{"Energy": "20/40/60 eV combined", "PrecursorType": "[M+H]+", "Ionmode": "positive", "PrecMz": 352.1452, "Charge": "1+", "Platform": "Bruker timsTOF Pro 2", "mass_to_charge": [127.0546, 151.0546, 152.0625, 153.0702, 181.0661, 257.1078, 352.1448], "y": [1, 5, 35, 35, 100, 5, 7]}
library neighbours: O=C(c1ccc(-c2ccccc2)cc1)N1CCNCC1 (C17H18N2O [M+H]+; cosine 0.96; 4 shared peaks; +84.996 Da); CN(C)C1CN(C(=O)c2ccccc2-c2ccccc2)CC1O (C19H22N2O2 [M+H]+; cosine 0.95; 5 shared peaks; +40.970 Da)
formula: C23H17N3O
fragments: 181.0661 C13H9O+; 153.0702 C12H9+; 152.0625 C12H8+
groups: amide; benzene ring; pyridine
smiles: O=C(c1ccc(-c2ccccc2)cc1)N(c1ccccn1)c1ccccn1
